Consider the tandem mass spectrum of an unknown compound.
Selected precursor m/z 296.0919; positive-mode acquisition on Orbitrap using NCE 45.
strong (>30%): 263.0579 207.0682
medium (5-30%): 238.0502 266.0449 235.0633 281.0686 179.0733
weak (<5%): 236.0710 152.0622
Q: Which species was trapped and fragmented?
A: [M+H]+
Q: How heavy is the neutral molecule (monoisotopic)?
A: 295.0845
Q: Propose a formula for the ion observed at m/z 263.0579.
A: C16H9NO3+
Q: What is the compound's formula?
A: C17H13NO4
Q: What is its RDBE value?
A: 12
Q: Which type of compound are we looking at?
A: Aristolactams
Q: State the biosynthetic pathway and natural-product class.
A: Alkaloids / Tyrosine alkaloids / Aporphine alkaloids
Q: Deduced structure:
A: COc1c(OC)c(O)c2c3c(cc4ccccc42)NC(=O)c13
Q: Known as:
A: Piperolactam D
